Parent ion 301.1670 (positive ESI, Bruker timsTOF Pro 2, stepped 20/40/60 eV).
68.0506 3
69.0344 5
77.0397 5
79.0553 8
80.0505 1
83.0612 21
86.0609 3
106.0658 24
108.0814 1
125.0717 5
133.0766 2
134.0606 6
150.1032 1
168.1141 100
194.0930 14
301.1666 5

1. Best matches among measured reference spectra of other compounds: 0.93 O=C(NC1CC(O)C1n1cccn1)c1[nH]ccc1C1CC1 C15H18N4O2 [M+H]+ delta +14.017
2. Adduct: [M+H]+
3. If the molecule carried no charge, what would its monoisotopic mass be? 300.1586
4. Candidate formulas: C16H20N4O2 (+3.7 ppm), C12H26ClFN2O3 (-6.2 ppm), C11H18F2N8 (-8.4 ppm), C13H21F5N2 (-9.2 ppm), C21H20N2 (-9.7 ppm); 25 CHNOPSFCl formulas within 10 ppm
5. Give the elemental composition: C16H20N4O2
6. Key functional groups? amide; alcohol; pyrazole
7. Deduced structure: Cc1cnn(C2C(O)CC2NC(=O)c2[nH]ccc2C2CC2)c1
